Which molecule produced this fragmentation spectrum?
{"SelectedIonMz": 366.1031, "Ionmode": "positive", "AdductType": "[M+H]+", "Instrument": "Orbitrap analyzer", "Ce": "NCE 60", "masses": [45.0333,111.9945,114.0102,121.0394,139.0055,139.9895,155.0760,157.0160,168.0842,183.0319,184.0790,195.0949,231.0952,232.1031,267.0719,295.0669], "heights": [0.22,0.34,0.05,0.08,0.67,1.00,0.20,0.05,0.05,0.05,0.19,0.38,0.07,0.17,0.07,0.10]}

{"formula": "C17H20ClN3O2S", "smiles": "CC(C)(C)c1csc(C2CN(C(=O)c3ccncc3Cl)CCO2)n1"}
